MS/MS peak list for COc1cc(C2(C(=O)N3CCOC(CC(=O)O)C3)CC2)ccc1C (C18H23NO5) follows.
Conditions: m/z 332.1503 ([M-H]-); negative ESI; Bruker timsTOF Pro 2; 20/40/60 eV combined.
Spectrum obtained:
strong (>30%): 332.1492 [C18H22NO5-] 205.0867 [C12H13O3-] 146.0731 [C10H10O-] 131.0863 [C10H11-]
medium (5-30%): 300.1239 [C17H18NO4-] 161.0969 [C11H13O-]
weak (<5%): 248.1286 [C14H18NO3-] 159.0815 [C11H11O-] 143.0860 [C11H11-]
Ion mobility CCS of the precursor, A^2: 257.0
